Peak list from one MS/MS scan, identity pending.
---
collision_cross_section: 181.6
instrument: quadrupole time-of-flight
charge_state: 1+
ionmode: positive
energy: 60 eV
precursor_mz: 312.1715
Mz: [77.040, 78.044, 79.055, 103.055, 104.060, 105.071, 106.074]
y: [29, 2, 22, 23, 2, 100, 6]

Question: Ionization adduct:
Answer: [M+H]+
Question: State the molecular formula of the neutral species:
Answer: C18H21N3O2
Question: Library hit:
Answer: 4-{4-[(2-methylphenyl)methyl]piperazine-1-carbonyl}-1,2-dihydropyridin-2-one
Question: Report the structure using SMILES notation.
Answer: Cc1ccccc1CN1CCN(C(=O)c2cc[nH]c(=O)c2)CC1
